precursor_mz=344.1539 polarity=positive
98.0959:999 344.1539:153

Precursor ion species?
[M+H]+
Candidate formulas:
C17H21N5OS (-0.2 ppm), C18H27Cl2NO (-1.0 ppm), C12H24F2N3O4P (-1.8 ppm), C16H25NO5S (+3.7 ppm); 25 CHNOPSFCl formulas within 5 ppm
Suggest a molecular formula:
C17H21N5OS
Precursor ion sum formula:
C17H22N5OS+
Which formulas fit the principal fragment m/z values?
98.0959 C6H12N+
Can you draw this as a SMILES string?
CCOc1ccc(-c2nn3c(CN4CCCCC4)nnc3s2)cc1
Instrument:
Orbitrap ID-X
CE:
20% (normalized)
